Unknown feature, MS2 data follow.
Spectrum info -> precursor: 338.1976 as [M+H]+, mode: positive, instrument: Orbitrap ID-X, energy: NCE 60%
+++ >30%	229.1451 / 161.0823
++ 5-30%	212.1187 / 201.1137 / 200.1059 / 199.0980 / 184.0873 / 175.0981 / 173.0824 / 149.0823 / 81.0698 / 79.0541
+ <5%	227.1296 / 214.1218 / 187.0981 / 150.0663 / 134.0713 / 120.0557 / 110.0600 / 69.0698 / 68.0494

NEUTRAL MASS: 337.1903
PRECURSOR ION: C19H24N5O+
FORMULA: C19H23N5O
GROUPS: aniline nitrogen, pyridine, piperidine, pyrazole
SMILES: Cc1cc2c(N3CCC(COc4ccncc4C)CC3)nccn2n1
